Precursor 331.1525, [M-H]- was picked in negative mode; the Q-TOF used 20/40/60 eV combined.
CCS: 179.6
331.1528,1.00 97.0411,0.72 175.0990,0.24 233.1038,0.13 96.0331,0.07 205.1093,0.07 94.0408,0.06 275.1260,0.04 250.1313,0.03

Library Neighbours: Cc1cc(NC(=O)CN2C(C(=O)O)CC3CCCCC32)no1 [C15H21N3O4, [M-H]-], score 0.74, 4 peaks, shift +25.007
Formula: C15H20N6O3
Precursor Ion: C15H19N6O3-
Fragments: 233.1038 C11H13N4O2-; 205.1093 C10H13N4O-; 175.0990 C9H11N4-; 97.0411 C4H5N2O-; 94.0408 C4H4N3-
Groups: amide, tertiary amine, morpholine
Name: N-(5-methyl-1,2-oxazol-3-yl)-2-(2-{[(pyridazin-3-yl)amino]methyl}morpholin-4-yl)acetamide
Smiles: Cc1cc(NC(=O)CN2CCOC(CNc3cccnn3)C2)no1
